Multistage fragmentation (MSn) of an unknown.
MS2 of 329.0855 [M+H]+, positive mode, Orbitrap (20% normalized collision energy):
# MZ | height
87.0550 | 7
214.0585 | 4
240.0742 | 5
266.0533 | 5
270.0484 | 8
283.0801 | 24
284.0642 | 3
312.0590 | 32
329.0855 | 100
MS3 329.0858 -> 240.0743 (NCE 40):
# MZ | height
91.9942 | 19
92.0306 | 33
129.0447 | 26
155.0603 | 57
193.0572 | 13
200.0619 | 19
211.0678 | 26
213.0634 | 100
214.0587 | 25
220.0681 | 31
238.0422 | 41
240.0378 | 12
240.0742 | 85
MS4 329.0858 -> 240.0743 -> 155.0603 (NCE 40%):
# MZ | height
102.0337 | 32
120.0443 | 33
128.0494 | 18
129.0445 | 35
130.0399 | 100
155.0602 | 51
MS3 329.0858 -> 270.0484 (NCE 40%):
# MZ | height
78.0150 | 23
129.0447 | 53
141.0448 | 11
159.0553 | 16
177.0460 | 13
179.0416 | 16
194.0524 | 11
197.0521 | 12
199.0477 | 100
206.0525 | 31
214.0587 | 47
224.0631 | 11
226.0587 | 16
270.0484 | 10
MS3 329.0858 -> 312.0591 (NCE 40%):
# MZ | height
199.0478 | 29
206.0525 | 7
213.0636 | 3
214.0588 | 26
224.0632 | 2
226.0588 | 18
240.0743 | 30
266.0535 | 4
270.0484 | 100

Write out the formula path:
C13H12F3N4O3+ -(C2H3NO3)-> C11H9F3N3+
C13H12F3N4O3+ -(C2H5NO)-> C11H7F3N3O2+
C13H12F3N4O3+ -(H3N)-> C13H9F3N3O3+
formula: C13H11F3N4O3
smiles: NC(=O)CC(Nc1nc(C(F)(F)F)nc2ccccc12)C(=O)O
name: 3-carbamoyl-2-{[2-(trifluoromethyl)quinazolin-4-yl]amino}propanoic acid
